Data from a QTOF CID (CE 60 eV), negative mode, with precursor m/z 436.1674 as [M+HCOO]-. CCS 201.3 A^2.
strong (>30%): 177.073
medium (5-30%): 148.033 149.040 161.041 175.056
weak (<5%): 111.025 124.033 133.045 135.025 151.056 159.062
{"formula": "C23H22FN3O2", "groups": "amide; benzene ring; imidazole; aryl fluoride", "smiles": "O=C(NCc1cccc(Cn2ccnc2)c1)C1CC12CCOc1ccc(F)cc12"}
